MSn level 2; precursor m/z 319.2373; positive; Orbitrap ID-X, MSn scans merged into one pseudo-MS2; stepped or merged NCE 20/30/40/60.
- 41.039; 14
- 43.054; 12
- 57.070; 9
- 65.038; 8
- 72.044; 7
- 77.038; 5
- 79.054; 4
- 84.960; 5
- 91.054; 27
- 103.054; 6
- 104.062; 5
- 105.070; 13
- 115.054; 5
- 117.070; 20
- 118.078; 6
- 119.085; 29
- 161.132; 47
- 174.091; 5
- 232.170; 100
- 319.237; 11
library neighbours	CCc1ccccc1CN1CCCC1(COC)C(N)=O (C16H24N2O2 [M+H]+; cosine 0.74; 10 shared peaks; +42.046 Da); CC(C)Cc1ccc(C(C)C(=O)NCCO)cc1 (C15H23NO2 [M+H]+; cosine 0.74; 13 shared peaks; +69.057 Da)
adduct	[M+H]+
neutral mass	318.2307
formula	C19H30N2O2
precursor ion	C19H31N2O2+
fragments	232.170 C15H22NO+, 161.132 C12H17+, 119.085 C9H11+, 117.070 C9H9+, 91.054 C7H7+
neutral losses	C4H9NO (morpholine) to 232.170
groups	amide; tertiary amine; benzene ring; morpholine
smiles	CC(C)Cc1ccc(C(C)C(=O)NCCN2CCOCC2)cc1
